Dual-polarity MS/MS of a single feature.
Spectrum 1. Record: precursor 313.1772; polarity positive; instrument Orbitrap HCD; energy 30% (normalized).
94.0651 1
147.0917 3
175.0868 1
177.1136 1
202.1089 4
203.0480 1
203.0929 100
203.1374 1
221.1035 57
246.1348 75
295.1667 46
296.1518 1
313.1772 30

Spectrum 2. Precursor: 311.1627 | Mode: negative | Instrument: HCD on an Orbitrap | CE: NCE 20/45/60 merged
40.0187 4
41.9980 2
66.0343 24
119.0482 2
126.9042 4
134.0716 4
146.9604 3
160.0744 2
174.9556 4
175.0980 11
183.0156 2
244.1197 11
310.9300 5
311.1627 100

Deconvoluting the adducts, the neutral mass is 312.1699 from 313.1772 as [M+H]+, 312.1700 from 311.1627 as [M-H]-.
Neutral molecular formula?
C16H20N6O
Annotate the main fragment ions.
from the [M+H]+ precursor, 295.1667 C16H19N6+, 246.1348 C12H16N5O+, 203.0929 C10H11N4O+, 202.1089 C10H12N5+
In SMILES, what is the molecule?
n1c(C)c(-c2cc(C(=O)NCCn3cccc3)[nH]n2)c(C)n1C
